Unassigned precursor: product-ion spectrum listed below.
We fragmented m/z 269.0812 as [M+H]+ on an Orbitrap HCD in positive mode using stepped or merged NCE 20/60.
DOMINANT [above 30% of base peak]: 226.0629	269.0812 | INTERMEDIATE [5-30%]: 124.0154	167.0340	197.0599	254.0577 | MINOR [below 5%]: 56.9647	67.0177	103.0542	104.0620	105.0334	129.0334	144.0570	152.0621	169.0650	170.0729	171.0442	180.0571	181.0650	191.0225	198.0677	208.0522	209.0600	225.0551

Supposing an [M+H]+ ion, M works out to 269.0812 - 1.0073 = 268.0739 Da.
Filtering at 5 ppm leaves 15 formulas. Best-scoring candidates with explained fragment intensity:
C7H14FN4O4P +0.9 ppm, 94%
C16H12O4 +1.4 ppm, 97%
C14H14F2OS +2.2 ppm, 82%
C16H12O4 explains the most fragment signal, so it is taken as the formula (+1.4 ppm, 11 rings plus double bonds).
Formulas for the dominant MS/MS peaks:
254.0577 C15H10O4+, loss of a methyl radical (CH3)
226.0629 C14H10O3+, loss of C2H3O
129.0334 C9H5O+, loss of C7H8O3
Likely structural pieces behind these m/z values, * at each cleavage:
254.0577 *Oc1cc(O)c2c(=O)cc(-c3ccccc3)oc2c1
Confirmed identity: Tectochrysin, C16H12O4, COc1cc(O)c2c(=O)cc(-c3ccccc3)oc2c1
Which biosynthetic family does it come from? Shikimates and Phenylpropanoids; Flavonoids
Taxonomic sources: Kaempferia parviflora, Alpinia oxyphylla and 27 more
